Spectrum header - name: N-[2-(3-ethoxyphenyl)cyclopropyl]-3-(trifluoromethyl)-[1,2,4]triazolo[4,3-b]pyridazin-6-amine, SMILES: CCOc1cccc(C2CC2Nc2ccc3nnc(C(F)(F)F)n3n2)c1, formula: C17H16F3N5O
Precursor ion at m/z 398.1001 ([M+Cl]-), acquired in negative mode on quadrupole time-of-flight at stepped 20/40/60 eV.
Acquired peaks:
- big peaks (> 30 %): 159.0185,187.0238 [C6H2F3N4-],335.1107 [C16H14F3N4O-],362.1239 [C17H15F3N5O-]
- mid-size peaks (5–30 %): 112.0017,160.0110,333.0802,335.1277
CCS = 269.9
